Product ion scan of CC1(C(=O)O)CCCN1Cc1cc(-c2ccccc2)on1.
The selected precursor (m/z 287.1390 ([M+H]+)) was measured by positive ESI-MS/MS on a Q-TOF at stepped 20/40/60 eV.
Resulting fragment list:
77.039=6%; 82.065=5%; 83.073=3%; 84.081=19%; 96.081=25%; 103.055=5%; 105.034=6%; 114.092=28%; 130.066=3%; 142.087=23%; 241.134=100%; 287.140=17%
